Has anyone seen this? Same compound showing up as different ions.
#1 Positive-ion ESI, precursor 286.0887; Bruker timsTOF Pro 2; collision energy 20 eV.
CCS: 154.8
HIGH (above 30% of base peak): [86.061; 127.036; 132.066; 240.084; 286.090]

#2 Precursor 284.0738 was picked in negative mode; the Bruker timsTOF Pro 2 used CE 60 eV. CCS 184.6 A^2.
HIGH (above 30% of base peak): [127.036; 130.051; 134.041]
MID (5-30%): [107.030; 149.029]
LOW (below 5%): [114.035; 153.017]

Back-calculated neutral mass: 285.0814 from 286.0887 as [M+H]+, 285.0811 from 284.0738 as [M-H]-.
1. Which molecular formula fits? C13H13F2NO4
2. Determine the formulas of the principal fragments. from the [M-H]- precursor, 153.017 C8H3F2O-; 134.041 C8H5FN-; 130.051 C5H8NO3-; 127.036 C7H5F2-; 107.030 C7H4F-
3. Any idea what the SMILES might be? O=C(O)C1CN(C(=O)Cc2c(F)cccc2F)CCO1
